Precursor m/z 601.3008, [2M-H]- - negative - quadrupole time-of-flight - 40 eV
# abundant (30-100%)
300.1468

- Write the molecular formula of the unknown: C15H19N5O2
- Elemental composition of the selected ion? C30H37N10O4-
- What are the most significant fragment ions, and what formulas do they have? 300.1468 C15H18N5O2-
